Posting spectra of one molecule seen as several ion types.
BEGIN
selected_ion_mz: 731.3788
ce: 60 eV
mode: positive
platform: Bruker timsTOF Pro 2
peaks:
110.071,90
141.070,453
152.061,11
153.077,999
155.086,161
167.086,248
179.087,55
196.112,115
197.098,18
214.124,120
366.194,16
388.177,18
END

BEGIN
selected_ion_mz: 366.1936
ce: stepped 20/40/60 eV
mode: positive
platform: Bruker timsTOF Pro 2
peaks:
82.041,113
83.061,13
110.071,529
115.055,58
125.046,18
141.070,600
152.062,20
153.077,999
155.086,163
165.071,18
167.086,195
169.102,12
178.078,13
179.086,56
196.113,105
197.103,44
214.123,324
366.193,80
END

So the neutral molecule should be 365.1858 from 731.3788 as [2M+H]+; 365.1863 from 366.1936 as [M+H]+.
Which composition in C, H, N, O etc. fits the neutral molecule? C20H23N5O2. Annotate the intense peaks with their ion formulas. from the [M+H]+ precursor, 214.123 C14H16NO+, 167.086 C13H11+, 153.077 C6H9N4O+, 141.070 C11H9+, 110.071 C5H8N3+. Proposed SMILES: CCn1cnnc1CNC(=O)N1CC(OCc2cccc3ccccc23)C1.
